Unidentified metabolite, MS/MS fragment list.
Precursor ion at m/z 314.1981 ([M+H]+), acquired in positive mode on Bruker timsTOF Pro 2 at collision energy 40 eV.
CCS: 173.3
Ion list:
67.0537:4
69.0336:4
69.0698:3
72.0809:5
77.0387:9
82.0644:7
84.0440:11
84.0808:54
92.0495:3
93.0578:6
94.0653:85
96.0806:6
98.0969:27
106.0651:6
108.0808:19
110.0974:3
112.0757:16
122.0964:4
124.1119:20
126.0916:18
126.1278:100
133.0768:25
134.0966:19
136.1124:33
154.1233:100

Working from [M+H]+: M = 314.1981 - 1.0073 = 313.1908 Da.
Tolerance 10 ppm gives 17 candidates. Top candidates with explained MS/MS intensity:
C17H23N5O +1.8 ppm, 98%
C14H24FN5O2 -1.9 ppm, 98%
C15H28N3O2P -3.5 ppm, 98%
Equal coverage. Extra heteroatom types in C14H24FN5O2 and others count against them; C17H23N5O stands (+1.8 ppm, RDBE 9).
Consistent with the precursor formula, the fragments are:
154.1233 C9H16NO+, loss of C8H8N4
136.1124 C9H14N+, loss of C8H10N4O
133.0768 C8H9N2+, loss of C9H15N3O
126.1278 C8H16N+, loss of C9H8N4O
98.0969 C6H12N+, loss of C11H12N4O
94.0653 C6H8N+, loss of C11H16N4O
84.0808 C5H10N+, loss of C12H14N4O; tetrahydropyridinium (piperidine type)
Best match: CCCN1CCC(C(=O)Nc2ccccc2-n2ccnn2)CC1 [C17H23N5O]
